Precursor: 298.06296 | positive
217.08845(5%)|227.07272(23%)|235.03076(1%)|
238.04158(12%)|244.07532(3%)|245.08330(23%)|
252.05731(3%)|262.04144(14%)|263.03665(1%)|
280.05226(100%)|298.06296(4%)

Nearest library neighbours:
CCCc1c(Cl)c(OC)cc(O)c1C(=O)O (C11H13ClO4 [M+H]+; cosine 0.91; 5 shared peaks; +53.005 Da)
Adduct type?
[M+H]+
Assigned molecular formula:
C17H12ClNO2
Neutral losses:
H2O (water) to 280.05226
Functional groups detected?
ketone; benzene ring; pyridine; aryl chloride
In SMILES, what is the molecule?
CC(=O)c1c(-c2ccccc2)c2cc(Cl)ccc2[nH]c1=O
Instrument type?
Orbitrap ID-X
Collision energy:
NCE 45
